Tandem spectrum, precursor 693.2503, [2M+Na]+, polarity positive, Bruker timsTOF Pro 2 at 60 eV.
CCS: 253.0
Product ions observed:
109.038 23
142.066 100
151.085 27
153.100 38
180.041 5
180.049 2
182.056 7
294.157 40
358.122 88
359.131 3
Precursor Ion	C32H42N6NaO6S2+
Fragments	153.100 C6H14N2NaO+; 151.085 C6H12N2NaO+; 142.066 C5H13NNaS+
Formula	C16H21N3O3S
Groups	amide; sulfonamide; benzene ring; pyridine
Smiles	NC(=O)CN(CC(C)C)S(=O)(=O)Cc1cccc2cccnc12
